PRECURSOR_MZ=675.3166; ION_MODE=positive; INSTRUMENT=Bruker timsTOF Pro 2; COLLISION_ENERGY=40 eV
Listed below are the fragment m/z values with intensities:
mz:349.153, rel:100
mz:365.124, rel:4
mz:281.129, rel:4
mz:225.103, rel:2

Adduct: [2M+Na]+
Formula: C19H22N2O3
Fragments: 349.153 C19H22N2NaO3+
Groups: amide, benzene ring
Smiles: N(C(=O)CC)c1cccc(C(=O)Nc2cccc(COCC)c2)c1
Name: N-[3-(ethoxymethyl)phenyl]-3-propanamidobenzamide
